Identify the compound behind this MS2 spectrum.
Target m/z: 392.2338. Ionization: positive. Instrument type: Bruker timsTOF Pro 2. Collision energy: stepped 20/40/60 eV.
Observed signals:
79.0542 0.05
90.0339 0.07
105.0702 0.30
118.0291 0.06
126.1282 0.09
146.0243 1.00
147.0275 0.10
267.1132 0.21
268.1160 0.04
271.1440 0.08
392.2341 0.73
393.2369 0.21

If [M+H]+ is correct, the neutral compound is 392.2338 - 1.0073 = 391.2265 Da.
For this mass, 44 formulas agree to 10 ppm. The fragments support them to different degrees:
C24H29N3O2 +1.4 ppm, 81%
C21H30FN3O3 -1.5 ppm, 71%
C22H34NO3P -2.8 ppm, 71%
On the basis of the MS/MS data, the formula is C24H29N3O2 (+1.4 ppm; 12 rings and double bonds).
Explaining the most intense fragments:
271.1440 C16H19N2O2+, loss of C8H11N
267.1132 C16H15N2O2+, loss of C8H15N
146.0243 C8H4NO2+, loss of C16H26N2
126.1282 C8H16N+, loss of C16H14N2O2
105.0702 C8H9+, loss of C16H21N3O2
Correct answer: O=C(NCCc1ccccc1)c1ccc(NC(=O)N2CCC(C3CCC3)C2)cc1 with formula C24H29N3O2
